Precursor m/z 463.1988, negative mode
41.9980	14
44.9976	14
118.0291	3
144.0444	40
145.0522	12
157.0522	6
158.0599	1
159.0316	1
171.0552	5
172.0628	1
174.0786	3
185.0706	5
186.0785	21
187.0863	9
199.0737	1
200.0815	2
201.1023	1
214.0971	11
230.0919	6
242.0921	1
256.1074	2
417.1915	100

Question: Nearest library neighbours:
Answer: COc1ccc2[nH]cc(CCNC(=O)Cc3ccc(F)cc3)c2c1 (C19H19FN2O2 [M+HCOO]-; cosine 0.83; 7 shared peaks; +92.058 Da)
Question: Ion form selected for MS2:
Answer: [M+HCOO]-
Question: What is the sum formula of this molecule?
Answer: C24H26N4O3
Question: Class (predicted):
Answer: Organoheterocyclic compounds > Azoles > Pyrazoles
Question: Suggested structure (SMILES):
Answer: COc1ccc(-c2n[nH]c(C)c2CC(=O)NCCc2c[nH]c3ccc(OC)cc23)cc1
Question: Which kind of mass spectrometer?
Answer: Orbitrap ID-X
Question: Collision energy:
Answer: merged NCE 15/20/60
